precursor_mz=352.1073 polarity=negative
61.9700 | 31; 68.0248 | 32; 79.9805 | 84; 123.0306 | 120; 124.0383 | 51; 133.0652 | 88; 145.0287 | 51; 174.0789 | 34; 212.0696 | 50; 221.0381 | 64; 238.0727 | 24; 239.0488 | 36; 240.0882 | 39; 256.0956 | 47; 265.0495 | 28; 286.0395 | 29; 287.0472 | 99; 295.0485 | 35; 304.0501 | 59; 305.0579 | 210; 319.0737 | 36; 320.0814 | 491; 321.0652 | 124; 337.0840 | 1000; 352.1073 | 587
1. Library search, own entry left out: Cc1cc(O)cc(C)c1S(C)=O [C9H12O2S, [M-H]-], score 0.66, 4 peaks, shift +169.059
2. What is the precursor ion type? [M-H]-
3. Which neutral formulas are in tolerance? C13H21ClFN3O5 (-2.3 ppm), C14H19N5O4S (-3.4 ppm), C14H25ClNO5P (-3.7 ppm), C14H16F5N3O2 (-4.8 ppm); 40 CHNOPSFCl formulas within 5 ppm
4. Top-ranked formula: C14H19N5O4S
5. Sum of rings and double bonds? 8
6. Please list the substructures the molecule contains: methoxy, sulfonamide, benzene ring, pyrimidine
7. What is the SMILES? COc1cc(C(C)C)c(Oc2cnc(N)nc2N)cc1S(N)(=O)=O
8. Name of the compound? Gefapixant
9. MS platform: Orbitrap ID-X
10. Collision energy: stepped or merged NCE 20/30/60
